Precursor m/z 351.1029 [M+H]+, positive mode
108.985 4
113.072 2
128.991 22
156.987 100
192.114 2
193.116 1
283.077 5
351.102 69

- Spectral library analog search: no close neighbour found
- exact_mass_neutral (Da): 350.0946
- MolecularFormula: C16H16ClFN4O2
- RDBE: 10
- Suggested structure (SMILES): O=C(c1ccc(F)cc1Cl)N1CCN(c2nnc(C3CC3)o2)CC1
- Identified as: 1-(2-chloro-4-fluorobenzoyl)-4-(5-cyclopropyl-1,3,4-oxadiazol-2-yl)piperazine
- Instrument: Bruker timsTOF Pro 2
- Which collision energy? stepped 20/40/60 eV
- CCS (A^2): 182.8
